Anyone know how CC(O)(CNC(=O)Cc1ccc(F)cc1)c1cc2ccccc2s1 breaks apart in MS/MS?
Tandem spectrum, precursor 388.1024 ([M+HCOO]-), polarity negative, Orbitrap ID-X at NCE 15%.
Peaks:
Mass	Abund	assignment
44.9977	209
208.0770	999
342.0959	480	C19H17FNO2S-
